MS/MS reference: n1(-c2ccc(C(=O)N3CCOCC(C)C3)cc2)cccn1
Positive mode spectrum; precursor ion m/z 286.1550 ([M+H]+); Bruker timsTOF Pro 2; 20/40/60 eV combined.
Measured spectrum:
(89.0394, 5) = C7H5+, (116.0503, 17) = C8H6N+, (117.0469, 7), (142.0530, 8) = C9H6N2+, (143.0610, 19) = C9H7N2+, (171.0560, 100) = C10H7N2O+, (286.1553, 3) = C16H20N3O2+
